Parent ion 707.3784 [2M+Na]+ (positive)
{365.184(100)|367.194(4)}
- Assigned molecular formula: C20H26N2O3
- Annotate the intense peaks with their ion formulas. 365.184 C20H26N2NaO3+
- Which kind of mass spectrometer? Bruker timsTOF Pro 2
- Collision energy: stepped 20/40/60 eV
- CCS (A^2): 270.4
